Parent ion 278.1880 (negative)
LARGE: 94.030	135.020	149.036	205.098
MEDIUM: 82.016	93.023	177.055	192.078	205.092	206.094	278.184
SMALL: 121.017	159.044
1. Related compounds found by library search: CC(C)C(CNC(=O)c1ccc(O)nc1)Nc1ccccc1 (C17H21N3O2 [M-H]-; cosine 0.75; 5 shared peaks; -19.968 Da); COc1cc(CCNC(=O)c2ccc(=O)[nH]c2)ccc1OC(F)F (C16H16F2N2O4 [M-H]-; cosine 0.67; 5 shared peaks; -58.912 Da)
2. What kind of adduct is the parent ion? [M-H]-
3. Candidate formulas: C12H26FN3O3 (-1.9 ppm), C15H25N3O2 (+2.1 ppm), C14H30ClNO2 (-4.4 ppm), C8H22FN9O (+7.7 ppm), C12H29N3O2S (-9.9 ppm); 8 CHNOPSFCl formulas within 10 ppm
4. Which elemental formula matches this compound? C15H25N3O2
5. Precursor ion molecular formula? C15H24N3O2-
6. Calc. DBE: 5
7. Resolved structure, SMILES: CN(C)C(CNC(=O)c1ccc(O)nc1)C(CC)CC
8. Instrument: Bruker timsTOF Pro 2
9. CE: 40 eV
10. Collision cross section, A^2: 181.5
